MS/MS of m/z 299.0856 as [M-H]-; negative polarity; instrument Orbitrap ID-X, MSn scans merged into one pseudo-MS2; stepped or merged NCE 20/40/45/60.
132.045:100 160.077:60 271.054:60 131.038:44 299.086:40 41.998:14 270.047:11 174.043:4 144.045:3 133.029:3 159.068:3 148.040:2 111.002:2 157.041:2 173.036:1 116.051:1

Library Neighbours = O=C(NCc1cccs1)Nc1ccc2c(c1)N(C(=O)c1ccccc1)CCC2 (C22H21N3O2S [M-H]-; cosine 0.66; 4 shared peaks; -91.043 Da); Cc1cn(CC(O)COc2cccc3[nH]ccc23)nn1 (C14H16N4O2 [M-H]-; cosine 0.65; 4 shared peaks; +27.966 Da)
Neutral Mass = 300.0932
Candidate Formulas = C8H20N4O4S2 (+0.9 ppm), C16H16N2O2S (-1.2 ppm), C17H17O3P (+4.5 ppm); 24 CHNOPSFCl formulas within 5 ppm
Formula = C16H16N2O2S
Precursor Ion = C16H15N2O2S-
Neutral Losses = C2H4 (ethylene) to 271.054
Smiles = CCN1C(=O)Cc2cc(C(=O)NCc3cccs3)ccc21
Name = 1-ETHYL-2-OXO-N-[(THIOPHEN-2-YL)METHYL]-2,3-DIHYDRO-1H-INDOLE-5-CARBOXAMIDE
